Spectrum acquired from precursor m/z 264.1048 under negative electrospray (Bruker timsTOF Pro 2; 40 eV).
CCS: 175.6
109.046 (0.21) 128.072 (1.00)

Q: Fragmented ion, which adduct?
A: [M-H]-
Q: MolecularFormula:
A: C14H16FNO3
Q: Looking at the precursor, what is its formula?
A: C14H15FNO3-
Q: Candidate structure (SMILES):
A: CC1(C(=O)O)CCN(C(=O)Cc2cccc(F)c2)C1
